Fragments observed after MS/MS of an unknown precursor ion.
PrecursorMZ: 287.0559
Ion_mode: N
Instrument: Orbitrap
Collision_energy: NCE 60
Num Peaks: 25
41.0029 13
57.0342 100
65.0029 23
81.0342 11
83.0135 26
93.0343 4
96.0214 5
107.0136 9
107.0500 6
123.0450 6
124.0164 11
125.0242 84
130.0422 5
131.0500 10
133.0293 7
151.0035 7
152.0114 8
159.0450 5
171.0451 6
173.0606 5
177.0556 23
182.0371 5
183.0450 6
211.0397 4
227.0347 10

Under [M-H]-, neutral M equals 287.0559 + 1.0073 = 288.0632 Da.
My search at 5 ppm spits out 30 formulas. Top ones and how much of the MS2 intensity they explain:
C15H12O6 -0.7 ppm, 100%
C9H13N4O5P +2.8 ppm, 100%
C8H9FN6O5 +4.6 ppm, 100%
Equal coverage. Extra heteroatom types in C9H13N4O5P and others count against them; C15H12O6 stands (-0.7 ppm, RDBE 10).
Product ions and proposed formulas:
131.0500 C9H7O-, loss of C6H4O5
125.0242 C6H5O3-, loss of C9H6O3
124.0164 C6H4O3-, loss of C9H7O3
81.0342 C5H5O-, loss of C10H6O5
41.0029 C2HO-, loss of C13H10O5
Pieces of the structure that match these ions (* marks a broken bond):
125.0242 *Oc1cc(O)cc(O)c1*
124.0164 *Oc1cc(O)cc(O)c1*
Everything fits Maesopsin, C15H12O6, SMILES O=C1c2c(O)cc(O)cc2OC1(O)Cc1ccc(O)cc1.
What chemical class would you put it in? Aurone flavonoids / Auronols
